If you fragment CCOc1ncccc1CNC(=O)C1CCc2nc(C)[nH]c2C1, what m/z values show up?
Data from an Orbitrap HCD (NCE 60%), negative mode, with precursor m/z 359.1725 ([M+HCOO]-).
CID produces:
44.9976	100
107.0608	82
178.0977	39
